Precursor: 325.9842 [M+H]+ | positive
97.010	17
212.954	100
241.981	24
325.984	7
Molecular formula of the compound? C13H12BrNO2S
Precursor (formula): C13H13BrNO2S+
Deduced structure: COc1ccc(Br)cc1C(=O)NCc1cccs1
Best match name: 5-bromo-2-methoxy-N-(2-thienylmethyl)benzamide
Instrument: Orbitrap ID-X
CE: NCE 15%
